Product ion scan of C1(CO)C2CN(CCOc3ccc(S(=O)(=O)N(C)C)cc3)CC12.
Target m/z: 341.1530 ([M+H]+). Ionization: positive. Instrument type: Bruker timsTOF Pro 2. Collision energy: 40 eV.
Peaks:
# Strong, >30%
323.142 [C16H23N2O3S+], 212.038 [C9H10NO3S+], 148.076 [C9H10NO+], 122.097 [C8H12N+], 120.055, 108.081 [C7H10N+], 95.073 [C6H9N+], 94.065 [C6H8N+], 91.054 [C7H7+], 82.065 [C5H8N+], 80.051 [C5H6N+], 79.054 [C6H7+], 77.039 [C6H5+]
# Medium, 5-30%
215.131 [C14H17NO+], 119.049 [C8H7O+], 67.054 [C5H7+]
